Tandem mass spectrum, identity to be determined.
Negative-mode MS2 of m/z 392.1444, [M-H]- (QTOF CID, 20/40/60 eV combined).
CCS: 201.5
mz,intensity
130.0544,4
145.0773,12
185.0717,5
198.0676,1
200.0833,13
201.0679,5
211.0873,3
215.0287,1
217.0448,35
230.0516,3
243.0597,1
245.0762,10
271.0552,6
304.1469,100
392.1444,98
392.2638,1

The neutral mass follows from [M-H]- as 392.1444 + 1.0073 = 393.1517 Da.
Elemental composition C22H23N3O2S (+1.5 ppm, RDBE 13), picked from 119 formulas within 10 ppm.
Fragments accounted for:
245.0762 C13H13N2OS-, loss of C9H9NO
230.0516 C12H10N2OS-, loss of C10H12NO
217.0448 C11H9N2OS-, loss of C11H13NO
185.0717 C11H9N2O-, loss of C11H13NOS
145.0773 C9H9N2-, loss of C13H13NO2S
Fragment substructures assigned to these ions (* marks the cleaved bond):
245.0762 *C(C)Sc1nc(=O)c(C)c(-c2ccccc2)[nH]1
217.0448 *Sc1nc(=O)c(C)c(-c2ccccc2)[nH]1
185.0717 *c1nc(=O)c(C)c(-c2ccccc2)[nH]1
Final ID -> Cc1c(-c2ccccc2)[nH]c(SC(C)C(=O)NC(C)c2ccccc2)nc1=O | C22H23N3O2S
